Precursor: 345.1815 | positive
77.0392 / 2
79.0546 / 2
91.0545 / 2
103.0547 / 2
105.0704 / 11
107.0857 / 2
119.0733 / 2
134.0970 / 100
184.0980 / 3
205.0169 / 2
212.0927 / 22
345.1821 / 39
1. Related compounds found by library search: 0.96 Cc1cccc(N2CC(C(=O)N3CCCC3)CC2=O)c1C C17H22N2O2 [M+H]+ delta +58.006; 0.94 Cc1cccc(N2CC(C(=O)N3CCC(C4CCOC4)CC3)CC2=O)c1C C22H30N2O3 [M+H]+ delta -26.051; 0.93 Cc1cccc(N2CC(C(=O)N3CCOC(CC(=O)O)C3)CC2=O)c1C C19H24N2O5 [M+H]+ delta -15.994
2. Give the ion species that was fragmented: [M+H]+
3. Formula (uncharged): C19H24N2O4
4. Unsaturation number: 9
5. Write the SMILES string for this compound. Cc1cccc(N2CC(C(=O)N3CCC(C(=O)O)CC3)CC2=O)c1C
6. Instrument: Bruker timsTOF Pro 2
7. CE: 20/40/60 eV combined
8. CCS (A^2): 186.3
